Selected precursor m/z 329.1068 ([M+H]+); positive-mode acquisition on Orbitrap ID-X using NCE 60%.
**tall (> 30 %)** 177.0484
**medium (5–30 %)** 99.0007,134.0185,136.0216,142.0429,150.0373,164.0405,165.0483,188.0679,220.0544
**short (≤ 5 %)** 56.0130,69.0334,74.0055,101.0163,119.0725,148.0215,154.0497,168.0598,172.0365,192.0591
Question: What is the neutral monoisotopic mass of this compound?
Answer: 328.0994
Question: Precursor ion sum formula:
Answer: C16H17N4O2S+
Question: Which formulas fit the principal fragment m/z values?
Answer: 220.0544 C10H10N3OS+; 177.0484 C9H9N2S+; 165.0483 C8H9N2S+; 164.0405 C8H8N2S+; 148.0215 C8H6NS+
Question: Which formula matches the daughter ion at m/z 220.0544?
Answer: C10H10N3OS+
Question: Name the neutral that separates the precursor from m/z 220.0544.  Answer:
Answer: C6H7NO
Question: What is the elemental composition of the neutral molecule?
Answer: C16H16N4O2S
Question: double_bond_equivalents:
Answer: 11
Question: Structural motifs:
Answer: amide, thiophene, pyrazole
Question: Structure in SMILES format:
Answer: Cn1nc(-c2cccs2)cc1CNC(=O)c1cc(C2CC2)on1
